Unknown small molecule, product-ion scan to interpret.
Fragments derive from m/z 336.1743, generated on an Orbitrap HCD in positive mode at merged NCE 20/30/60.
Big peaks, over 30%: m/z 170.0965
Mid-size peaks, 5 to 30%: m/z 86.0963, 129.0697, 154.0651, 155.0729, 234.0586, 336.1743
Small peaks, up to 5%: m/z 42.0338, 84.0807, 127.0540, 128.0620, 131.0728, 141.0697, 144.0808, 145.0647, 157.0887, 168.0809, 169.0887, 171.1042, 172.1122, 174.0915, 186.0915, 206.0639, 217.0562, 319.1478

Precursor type [M+H]+; M(neutral) = 336.1743 - 1.0073 = 335.1670 Da.
How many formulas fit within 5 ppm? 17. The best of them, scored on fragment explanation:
C15H19F2N7 +0.1 ppm, 95%
C17H25N3O2S +0.8 ppm, 100%
C22H22FNO -4.5 ppm, 92%
The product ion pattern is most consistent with C17H25N3O2S (mass error +0.8 ppm, RDBE 7).
Fragment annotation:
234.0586 C12H12NO2S+, loss of C5H14N2
170.0965 C12H12N+, loss of C5H14N2O2S
155.0729 C11H9N+, loss of C6H17N2O2S
154.0651 C11H8N+, loss of C6H18N2O2S
129.0697 C10H9+, loss of C7H17N3O2S
128.0620 C10H8+, loss of C7H18N3O2S
86.0963 C5H12N+, loss of C12H14N2O2S
84.0807 C5H10N+, loss of C12H16N2O2S
42.0338 C2H4N+, loss of C15H22N2O2S
So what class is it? Naphthalene sulfonic acids and derivatives
The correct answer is Dansylcadaverine, C17H25N3O2S, SMILES CN(C)c1cccc2c(S(=O)(=O)NCCCCCN)cccc12.
Closely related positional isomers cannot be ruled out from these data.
